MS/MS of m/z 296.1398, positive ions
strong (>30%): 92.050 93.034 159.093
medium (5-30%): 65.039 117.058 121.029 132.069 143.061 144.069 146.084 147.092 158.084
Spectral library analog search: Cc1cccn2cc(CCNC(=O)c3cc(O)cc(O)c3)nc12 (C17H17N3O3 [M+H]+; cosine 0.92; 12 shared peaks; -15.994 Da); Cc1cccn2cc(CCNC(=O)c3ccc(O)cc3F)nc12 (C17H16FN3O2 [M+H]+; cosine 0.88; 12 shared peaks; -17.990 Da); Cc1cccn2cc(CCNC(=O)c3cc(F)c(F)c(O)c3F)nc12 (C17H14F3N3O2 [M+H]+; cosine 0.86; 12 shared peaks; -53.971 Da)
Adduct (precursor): [M+H]+
Molecular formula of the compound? C17H17N3O2
Which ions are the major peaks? 159.093 C10H11N2+, 93.034 C6H5O+, 92.050 C6H6N+
Assign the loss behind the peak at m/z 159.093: C7H7NO2
How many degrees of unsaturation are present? 11
Structural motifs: amide, phenol, benzene ring, pyridine, imidazole
Predicted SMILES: Cc1cccn2cc(CCNC(=O)c3cccc(O)c3)nc12
Which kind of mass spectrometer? Bruker timsTOF Pro 2
CE: 60 eV
Collision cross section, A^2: 170.7
